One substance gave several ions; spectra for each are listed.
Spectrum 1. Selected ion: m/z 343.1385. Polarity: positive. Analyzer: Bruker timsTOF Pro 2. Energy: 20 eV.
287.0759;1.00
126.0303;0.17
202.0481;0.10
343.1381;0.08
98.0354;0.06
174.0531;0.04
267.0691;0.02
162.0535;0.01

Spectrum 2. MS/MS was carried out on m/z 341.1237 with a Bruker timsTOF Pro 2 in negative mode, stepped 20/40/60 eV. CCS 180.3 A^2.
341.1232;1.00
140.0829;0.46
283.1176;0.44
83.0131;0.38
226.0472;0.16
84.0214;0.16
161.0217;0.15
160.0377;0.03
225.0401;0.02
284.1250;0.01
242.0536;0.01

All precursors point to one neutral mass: 342.1312 from 343.1385 as [M+H]+, 342.1310 from 341.1237 as [M-H]-.
Formula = C15H17F3N4O2
Fragments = from the [M-H]- precursor, 283.1176 C13H14F3N4-, 160.0377 C7H5F3N-, 140.0829 C6H10N3O-, 84.0214 C2H2N3O-
Smiles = CC(C)(C)n1ncn(CC(=O)Nc2ccc(C(F)(F)F)cc2)c1=O
